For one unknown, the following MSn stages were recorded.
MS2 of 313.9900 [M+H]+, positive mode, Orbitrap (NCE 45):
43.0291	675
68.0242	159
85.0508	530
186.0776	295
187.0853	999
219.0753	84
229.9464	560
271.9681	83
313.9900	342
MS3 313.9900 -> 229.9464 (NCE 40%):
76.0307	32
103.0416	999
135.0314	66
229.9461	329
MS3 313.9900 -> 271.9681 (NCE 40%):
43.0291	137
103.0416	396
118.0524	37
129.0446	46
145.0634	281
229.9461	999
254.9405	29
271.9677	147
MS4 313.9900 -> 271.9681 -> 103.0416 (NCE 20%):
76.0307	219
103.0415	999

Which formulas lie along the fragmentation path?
C9H9IN5+ -(CH2N2)-> C8H7IN3+
Question: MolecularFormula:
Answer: C9H8IN5
Question: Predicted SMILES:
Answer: Nc1nc(N)nc(-c2ccc(I)cc2)n1
Question: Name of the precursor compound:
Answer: 6-(4-iodophenyl)-1,3,5-triazine-2,4-diamine
